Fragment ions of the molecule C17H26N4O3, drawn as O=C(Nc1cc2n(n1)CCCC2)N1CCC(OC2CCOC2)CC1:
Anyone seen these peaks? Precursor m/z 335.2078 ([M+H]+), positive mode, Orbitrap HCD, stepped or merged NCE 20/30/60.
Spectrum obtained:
> 56.049 [18] = C3H6N+
> 84.080 [43] = C5H10N+
> 91.054 [39] = C7H7+
> 100.075 [14] = C5H10NO+
> 140.045 [25]
> 164.082 [100] = C8H10N3O+
> 172.133 [31] = C9H18NO2+
> 335.208 [59] = C17H27N4O3+
